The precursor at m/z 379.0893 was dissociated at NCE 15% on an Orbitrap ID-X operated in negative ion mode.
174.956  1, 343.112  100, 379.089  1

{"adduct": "[M+Cl]-", "neutral_mass": "344.1195", "formula": "C18H20N2O3S", "precursor_ion": "C18H20ClN2O3S-", "neutral_losses": "ClH (hydrogen chloride) to 343.112", "smiles": "Cc1cccc(C(=O)Nc2ccc(S(=O)(=O)N3CCCC3)cc2)c1", "name": "3-methyl-N-[4-(pyrrolidin-1-ylsulfonyl)phenyl]benzamide"}
